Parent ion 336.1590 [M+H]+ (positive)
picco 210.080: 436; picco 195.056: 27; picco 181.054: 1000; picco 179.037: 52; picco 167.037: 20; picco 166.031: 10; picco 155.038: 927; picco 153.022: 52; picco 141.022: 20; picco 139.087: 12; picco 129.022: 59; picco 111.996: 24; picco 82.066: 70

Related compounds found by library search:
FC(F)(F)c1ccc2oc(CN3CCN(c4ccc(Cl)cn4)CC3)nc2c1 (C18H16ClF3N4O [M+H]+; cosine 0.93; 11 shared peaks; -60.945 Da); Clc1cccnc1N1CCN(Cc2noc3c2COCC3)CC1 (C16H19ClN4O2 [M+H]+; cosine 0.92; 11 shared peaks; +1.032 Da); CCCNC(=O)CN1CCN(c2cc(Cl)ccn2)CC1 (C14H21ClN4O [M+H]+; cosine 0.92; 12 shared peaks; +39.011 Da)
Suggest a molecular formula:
C16H22ClN5O
Which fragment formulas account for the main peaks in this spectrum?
210.080 C10H13ClN3+; 181.054 C9H10ClN2+; 155.038 C7H8ClN2+
Q: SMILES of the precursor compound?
CN(CCC#N)C(=O)CCN1CCN(c2cc(Cl)ccn2)CC1
Which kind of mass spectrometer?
Bruker timsTOF Pro 2
Which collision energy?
40 eV
CCS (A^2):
180.9
